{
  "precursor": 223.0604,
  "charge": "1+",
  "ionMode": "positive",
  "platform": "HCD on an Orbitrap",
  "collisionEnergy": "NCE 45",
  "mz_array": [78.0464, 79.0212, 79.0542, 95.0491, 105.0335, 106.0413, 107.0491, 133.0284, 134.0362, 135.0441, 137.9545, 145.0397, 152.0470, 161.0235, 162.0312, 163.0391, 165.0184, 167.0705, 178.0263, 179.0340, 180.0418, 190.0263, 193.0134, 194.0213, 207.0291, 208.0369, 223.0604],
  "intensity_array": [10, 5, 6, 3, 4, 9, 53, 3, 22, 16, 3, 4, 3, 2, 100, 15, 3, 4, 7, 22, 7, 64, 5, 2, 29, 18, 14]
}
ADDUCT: [M+H]+
FORMULA: C11H10O5
SMILES: c1(OC)cc2ccc(=O)oc2c(OC)c1O
NAME: Isofraxidin
